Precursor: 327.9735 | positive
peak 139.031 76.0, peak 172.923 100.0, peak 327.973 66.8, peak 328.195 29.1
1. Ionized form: [M+H]+
2. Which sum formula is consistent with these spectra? C13H11BrClNO2
3. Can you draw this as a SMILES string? O=C(NCCc1cccc(Cl)c1)c1ccc(Br)o1
4. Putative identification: 5-bromo-N-[2-(3-chlorophenyl)ethyl]furan-2-carboxamide
5. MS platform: Orbitrap ID-X
6. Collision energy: NCE 20
